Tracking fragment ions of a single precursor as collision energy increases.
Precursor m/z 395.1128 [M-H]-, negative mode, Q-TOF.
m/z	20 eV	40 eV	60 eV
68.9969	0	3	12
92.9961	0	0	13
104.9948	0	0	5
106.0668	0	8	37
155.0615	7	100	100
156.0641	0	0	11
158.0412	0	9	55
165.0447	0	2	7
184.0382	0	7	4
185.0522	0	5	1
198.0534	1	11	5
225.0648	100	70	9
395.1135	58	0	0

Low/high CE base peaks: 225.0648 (C11H8F3N2-) / 155.0615 (C10H7N2-).
1. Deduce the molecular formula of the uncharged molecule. C21H15F3N4O
2. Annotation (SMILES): Cc1ccccc1-n1ncc(C(=O)Nc2ccc3ncccc3c2)c1C(F)(F)F
3. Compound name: 1-(2-methylphenyl)-N-(quinolin-6-yl)-5-(trifluoromethyl)-1H-pyrazole-4-carboxamide
